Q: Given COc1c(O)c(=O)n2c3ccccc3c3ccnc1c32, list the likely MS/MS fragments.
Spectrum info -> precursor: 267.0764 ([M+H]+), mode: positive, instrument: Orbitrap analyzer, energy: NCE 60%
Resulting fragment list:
168.0683 100
183.0554 27
252.0531 9
